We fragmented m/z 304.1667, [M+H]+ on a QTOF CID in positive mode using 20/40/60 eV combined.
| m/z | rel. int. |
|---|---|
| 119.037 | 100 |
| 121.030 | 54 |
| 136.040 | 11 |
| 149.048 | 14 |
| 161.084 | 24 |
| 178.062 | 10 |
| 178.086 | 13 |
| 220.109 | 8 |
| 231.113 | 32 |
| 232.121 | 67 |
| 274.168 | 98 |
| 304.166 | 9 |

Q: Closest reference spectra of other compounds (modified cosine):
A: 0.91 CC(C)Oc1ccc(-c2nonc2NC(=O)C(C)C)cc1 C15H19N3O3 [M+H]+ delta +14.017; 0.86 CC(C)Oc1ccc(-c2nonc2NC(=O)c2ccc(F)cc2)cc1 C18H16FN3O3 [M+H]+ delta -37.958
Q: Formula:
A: C16H21N3O3
Q: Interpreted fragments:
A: 220.109 C11H14N3O2+; 178.062 C8H8N3O2+
Q: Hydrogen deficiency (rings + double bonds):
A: 8
Q: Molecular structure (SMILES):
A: c1(NC(=O)CCCC)nonc1-c1ccc(OC(C)C)cc1
Q: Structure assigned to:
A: N-{4-[4-(propan-2-yloxy)phenyl]-1,2,5-oxadiazol-3-yl}pentanamide
